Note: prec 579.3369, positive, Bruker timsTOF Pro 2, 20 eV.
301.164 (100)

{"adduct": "[2M+Na]+", "neutral_mass": "278.1743", "formula": "C14H22N4O2"}
